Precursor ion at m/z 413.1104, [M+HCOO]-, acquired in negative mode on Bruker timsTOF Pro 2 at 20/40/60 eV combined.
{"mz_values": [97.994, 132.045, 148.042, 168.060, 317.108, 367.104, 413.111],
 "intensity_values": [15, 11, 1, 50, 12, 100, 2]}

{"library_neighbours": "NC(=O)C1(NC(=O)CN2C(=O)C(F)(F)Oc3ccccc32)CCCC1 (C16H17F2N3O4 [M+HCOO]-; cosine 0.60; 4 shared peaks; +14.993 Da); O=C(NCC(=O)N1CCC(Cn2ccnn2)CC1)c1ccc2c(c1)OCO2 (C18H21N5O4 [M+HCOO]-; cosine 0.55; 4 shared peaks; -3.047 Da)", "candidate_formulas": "C10H18ClFN8O4 (-0.4 ppm), C16H18F2N4O2S (+0.9 ppm), C10H24Cl2F2N6S (-1.7 ppm); 125 CHNOPSFCl formulas within 10 ppm", "formula": "C16H18F2N4O2S", "neutral_losses": "CH2O2 (formic acid from the adduct) to 367.104", "smiles": "O=C(NCc1ccccc1OC(F)F)N1CCN(c2nccs2)CC1"}
